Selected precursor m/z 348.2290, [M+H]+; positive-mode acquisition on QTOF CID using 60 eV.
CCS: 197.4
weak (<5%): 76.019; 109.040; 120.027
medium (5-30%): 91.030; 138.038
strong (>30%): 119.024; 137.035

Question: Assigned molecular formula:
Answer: C19H29N3O3
Question: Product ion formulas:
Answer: 137.035 C6H5N2O2+; 119.024 C6H3N2O+; 91.030 C5H3N2+
Question: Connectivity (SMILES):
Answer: CC(C)C1CN(C(=O)Nc2ccc(OC3CCCC3)nc2)CCCO1
